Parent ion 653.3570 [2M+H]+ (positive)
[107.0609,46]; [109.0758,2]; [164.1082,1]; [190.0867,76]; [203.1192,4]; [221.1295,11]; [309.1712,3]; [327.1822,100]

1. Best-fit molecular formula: C18H22N4O2
2. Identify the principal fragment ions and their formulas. 327.1822 C18H23N4O2+, 190.0867 C11H12NO2+, 107.0609 C6H7N2+
3. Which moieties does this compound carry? amide; aniline nitrogen; benzene ring; pyridine; morpholine
4. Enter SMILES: CN(Cc1ccc(N)nc1)C(=O)c1ccc(N2CCOCC2)cc1
5. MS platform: Bruker timsTOF Pro 2
6. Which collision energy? 60 eV
7. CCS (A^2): 264.2
